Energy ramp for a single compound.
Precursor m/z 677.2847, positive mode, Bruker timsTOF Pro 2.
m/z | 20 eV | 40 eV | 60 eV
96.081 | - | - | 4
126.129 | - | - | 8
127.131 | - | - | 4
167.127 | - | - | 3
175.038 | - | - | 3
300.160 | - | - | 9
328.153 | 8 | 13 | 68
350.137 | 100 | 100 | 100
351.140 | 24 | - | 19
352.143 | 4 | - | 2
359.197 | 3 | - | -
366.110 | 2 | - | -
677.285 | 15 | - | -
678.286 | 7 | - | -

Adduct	[2M+Na]+
Formula	C19H21NO4
Smiles	C1CCN(C(=O)COc2ccc3ccc(=O)oc3c2)CC1C1CC1
